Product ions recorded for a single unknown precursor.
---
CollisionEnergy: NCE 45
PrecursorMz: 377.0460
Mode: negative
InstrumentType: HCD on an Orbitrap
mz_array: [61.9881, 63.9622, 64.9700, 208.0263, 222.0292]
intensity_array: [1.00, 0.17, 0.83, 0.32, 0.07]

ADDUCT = [M-H]-
FORMULA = C17H18N2O2S3
SMILES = CC(C)c1csc(-c2csc(S(=O)(=O)NCc3ccccc3)c2)n1
NAME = N-BENZYL-4-[4-(PROPAN-2-YL)-1,3-THIAZOL-2-YL]THIOPHENE-2-SULFONAMIDE
